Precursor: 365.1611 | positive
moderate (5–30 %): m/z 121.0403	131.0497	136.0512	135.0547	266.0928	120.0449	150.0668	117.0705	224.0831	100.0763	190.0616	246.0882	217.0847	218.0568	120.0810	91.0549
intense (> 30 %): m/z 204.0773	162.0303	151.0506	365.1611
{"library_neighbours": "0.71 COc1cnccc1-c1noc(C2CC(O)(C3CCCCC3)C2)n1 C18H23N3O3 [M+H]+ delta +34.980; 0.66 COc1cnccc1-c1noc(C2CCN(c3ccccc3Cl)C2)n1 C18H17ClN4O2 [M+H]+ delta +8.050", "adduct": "[M+H]+", "formula": "C20H20N4O3", "precursor_ion": "C20H21N4O3+", "fragments": "204.0773 C10H10N3O2+, 162.0303 C7H4N3O2+, 151.0506 C7H7N2O2+, 131.0497 C9H7O+, 121.0403 C6H5N2O+", "smiles": "COc1cnccc1-c1noc(C2CCC(=O)N(C)C2c2ccccc2)n1", "instrument": "Bruker timsTOF Pro 2", "collision_energy": "40 eV", "ccs": "193.7"}
